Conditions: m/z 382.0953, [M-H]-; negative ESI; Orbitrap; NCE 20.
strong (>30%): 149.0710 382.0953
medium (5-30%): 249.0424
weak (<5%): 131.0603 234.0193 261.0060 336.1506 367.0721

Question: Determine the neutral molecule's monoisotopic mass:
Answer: 383.1037
Question: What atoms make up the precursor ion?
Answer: C20H17ClN3O3-
Question: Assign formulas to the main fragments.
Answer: 249.0424 C12H10ClN2O2-
Question: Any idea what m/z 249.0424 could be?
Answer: C12H10ClN2O2-
Question: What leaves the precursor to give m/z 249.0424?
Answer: C8H7NO
Question: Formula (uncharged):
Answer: C20H18ClN3O3
Question: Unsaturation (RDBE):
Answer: 13
Question: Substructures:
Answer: amide; methoxy; aniline nitrogen; benzene ring; furan; aryl chloride
Question: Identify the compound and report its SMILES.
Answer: COc1ccc(-c2ccc(C=NNC(=O)CNc3ccccc3)o2)cc1Cl
Question: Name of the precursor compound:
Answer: 2-anilino-N'-{[5-(3-chloro-4-methoxyphenyl)-2-furyl]methylene}acetohydrazide
